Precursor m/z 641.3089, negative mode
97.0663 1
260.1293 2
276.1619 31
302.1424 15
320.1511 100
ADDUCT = [2M-H]-
NEUTRAL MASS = 321.1576
FORMULA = C17H23NO5
FRAGMENTS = 320.1511 C17H22NO5-; 302.1424 C17H20NO4-; 276.1619 C16H22NO3-
SMILES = CC(C)(CC(=O)O)CC(=O)NCc1ccc2c(c1)OCCCO2
INSTRUMENT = Bruker timsTOF Pro 2
COLLISION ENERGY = 20/40/60 eV combined
CCS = 243.0
